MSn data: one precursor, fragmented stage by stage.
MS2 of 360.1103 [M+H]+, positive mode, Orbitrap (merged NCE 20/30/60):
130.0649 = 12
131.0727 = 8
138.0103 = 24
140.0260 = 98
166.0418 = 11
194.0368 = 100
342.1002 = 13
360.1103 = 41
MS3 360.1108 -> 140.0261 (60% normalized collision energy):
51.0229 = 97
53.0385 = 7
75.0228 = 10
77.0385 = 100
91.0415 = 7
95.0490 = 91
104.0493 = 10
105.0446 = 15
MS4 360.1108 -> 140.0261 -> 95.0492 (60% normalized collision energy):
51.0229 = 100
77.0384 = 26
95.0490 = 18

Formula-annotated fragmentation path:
C18H19ClN3O3+ -(C11H12N2O3)-> C7H7ClN+
{"formula": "C18H18ClN3O3", "smiles": "O=C1C(NC(=O)c2onc3c2CCCC3)CCN1c1ccccc1Cl", "name": "N-[1-(2-chlorophenyl)-2-oxopyrrolidin-3-yl]-4,5,6,7-tetrahydro-2,1-benzoxazole-3-carboxamide"}
